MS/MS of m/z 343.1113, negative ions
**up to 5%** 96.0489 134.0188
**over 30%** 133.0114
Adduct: [M-H]-
Neutral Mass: 344.1195
Formula: C18H20N2O3S
Groups: carboxylic acid; amide; benzene ring; thiazole
Smiles: Cc1nc(-c2ccccc2)c(C(=O)NC2CCC(C(=O)O)CC2)s1
Instrument: Bruker timsTOF Pro 2
Collision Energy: 60 eV
Ccs: 186.4
